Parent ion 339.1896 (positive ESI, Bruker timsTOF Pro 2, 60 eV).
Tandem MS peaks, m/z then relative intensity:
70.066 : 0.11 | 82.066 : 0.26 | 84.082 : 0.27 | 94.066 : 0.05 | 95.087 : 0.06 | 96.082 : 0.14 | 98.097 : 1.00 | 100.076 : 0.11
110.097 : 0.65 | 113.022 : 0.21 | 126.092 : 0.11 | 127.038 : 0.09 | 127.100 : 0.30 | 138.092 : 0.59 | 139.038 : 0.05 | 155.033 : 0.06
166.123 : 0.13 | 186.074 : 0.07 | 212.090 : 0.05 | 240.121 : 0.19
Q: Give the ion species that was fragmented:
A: [M+H]+
Q: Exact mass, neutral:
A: 338.1817
Q: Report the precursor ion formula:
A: C15H26F3N2O3+
Q: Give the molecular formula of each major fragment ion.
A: 240.121 C10H17F3NO2+, 127.100 C7H13NO+, 113.022 C3H4F3O+, 110.097 C7H12N+, 98.097 C6H12N+, 96.082 C6H10N+, 84.082 C5H10N+, 82.066 C5H8N+
Q: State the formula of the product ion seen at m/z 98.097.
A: C6H12N+
Q: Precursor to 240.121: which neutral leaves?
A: C5H9NO
Q: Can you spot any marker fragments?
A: 84.082 = tetrahydropyridinium (piperidine type)
Q: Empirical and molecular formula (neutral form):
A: C15H25F3N2O3
Q: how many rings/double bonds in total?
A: 3
Q: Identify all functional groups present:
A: lactam, alcohol, tertiary amine, piperidine, trifluoromethyl
Q: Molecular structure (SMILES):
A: O=C1CCCCN1C1CCN(CC(O)COCC(F)(F)F)CC1
